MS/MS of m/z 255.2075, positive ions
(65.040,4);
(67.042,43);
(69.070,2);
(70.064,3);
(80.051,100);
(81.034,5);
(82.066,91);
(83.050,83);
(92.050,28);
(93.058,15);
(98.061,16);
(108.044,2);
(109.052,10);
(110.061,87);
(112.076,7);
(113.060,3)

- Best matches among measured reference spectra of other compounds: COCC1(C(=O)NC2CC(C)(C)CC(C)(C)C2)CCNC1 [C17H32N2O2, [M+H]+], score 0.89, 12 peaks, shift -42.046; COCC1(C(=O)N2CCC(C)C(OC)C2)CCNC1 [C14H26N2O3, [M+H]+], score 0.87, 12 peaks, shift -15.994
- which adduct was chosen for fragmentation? [M+H]+
- What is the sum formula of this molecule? C14H26N2O2
- For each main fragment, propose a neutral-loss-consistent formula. 110.061 C6H8NO+; 83.050 C5H7O+; 82.066 C5H8N+; 80.051 C5H6N+; 67.042 C4H5N+
- Tentative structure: COCC1(C(=O)NC2C(C)(C)C2(C)C)CCNC1
- Exam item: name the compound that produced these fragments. 3-(methoxymethyl)-N-(2,2,3,3-tetramethylcyclopropyl)pyrrolidine-3-carboxamide
- Instrument: Bruker timsTOF Pro 2
- Collision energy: 60 eV
